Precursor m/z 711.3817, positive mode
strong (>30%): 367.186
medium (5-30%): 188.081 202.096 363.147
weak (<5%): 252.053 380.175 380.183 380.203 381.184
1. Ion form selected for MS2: [2M+Na]+
2. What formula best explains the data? C17H24N6O2
3. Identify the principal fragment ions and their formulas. 367.186 C17H24N6NaO2+; 202.096 C9H13N3NaO+; 188.081 C10H10N3O+
4. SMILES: CC(C)(C)n1nccc1NC(=O)NC1(c2ncccn2)CCOCC1
5. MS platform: Bruker timsTOF Pro 2
6. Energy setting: 40 eV
7. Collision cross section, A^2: 269.4
